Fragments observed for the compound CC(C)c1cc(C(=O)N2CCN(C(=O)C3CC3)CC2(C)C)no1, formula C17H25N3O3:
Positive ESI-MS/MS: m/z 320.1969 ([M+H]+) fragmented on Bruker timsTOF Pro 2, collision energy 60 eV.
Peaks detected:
138.0552	999
137.0718	980
181.0990	270
136.0747	48
156.0679	48
123.0538	43
165.1403	43
178.0992	41
204.1155	40
181.1064	39
69.0329	39
82.0640	39
141.1040	38
71.0493	38
122.0840	38
107.0609	30
98.0958	26
112.0753	25
165.0640	22
Collision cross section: 176.4
